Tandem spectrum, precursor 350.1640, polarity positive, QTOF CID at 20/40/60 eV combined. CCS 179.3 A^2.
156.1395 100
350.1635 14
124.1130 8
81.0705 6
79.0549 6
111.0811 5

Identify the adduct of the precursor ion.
[M+H]+
What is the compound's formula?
C18H24ClN3O2
Elemental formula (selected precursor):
C18H25ClN3O2+
Key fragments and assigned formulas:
156.1395 C9H18NO+, 124.1130 C8H14N+, 111.0811 C7H11O+, 81.0705 C6H9+, 79.0549 C6H7+
How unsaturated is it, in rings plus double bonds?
8
Proposed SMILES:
COCC1CCCCN(CCc2nc(-c3cccc(Cl)c3)no2)C1
